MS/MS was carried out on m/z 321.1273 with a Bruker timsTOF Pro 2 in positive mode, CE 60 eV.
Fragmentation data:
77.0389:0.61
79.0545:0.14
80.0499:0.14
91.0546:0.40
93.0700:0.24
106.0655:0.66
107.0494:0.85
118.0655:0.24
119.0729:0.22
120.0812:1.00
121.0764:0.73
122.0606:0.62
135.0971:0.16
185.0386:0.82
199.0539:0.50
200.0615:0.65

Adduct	[M+H]+
Formula	C16H20N2O3S
Smiles	Cc1ccc(S(=O)(=O)NCc2ccc(O)cc2)cc1N(C)C
